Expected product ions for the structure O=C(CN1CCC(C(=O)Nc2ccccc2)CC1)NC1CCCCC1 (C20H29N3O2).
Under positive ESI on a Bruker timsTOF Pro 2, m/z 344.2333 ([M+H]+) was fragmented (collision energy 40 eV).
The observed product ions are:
Intense:
217.1341 [C13H17N2O+]
Moderate:
96.0820 [C6H10N+]; 124.0766 [C7H10NO+]; 174.0921 [C11H12NO+]; 251.1767 [C14H23N2O2+]
Faint:
106.0659 [C7H8N+]; 112.0766 [C6H10NO+]; 188.1079 [C12H14NO+]; 223.1817 [C13H23N2O+]
